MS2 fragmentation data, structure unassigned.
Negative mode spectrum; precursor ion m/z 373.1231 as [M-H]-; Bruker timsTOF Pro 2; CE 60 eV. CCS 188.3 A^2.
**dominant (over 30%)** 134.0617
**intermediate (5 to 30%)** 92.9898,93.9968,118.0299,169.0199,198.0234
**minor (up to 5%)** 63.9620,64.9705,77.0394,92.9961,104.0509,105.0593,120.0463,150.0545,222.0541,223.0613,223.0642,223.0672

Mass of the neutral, [M-H]- basis: 373.1231 + 1.0073 = 374.1304 Da
Of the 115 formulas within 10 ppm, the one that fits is C19H22N2O4S (+0.9 ppm, RDBE 10).
Main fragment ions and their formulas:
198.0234 C8H8NO3S-, loss of C11H13NO
169.0199 C7H7NO2S-, loss of C12H14NO2
134.0617 C8H8NO-, loss of C11H13NO3S
105.0593 C7H7N-, loss of C12H14NO4S
93.9968 CH4NO2S-, loss of C18H17NO2
92.9898 CH3NO2S-, loss of C18H18NO2
64.9705 HO2S-, loss of C19H20N2O2
Record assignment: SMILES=C=CCOc1ccc(CN(C)C(=O)c2cccc(S(=O)(=O)NC)c2)cc1; formula=C19H22N2O4S
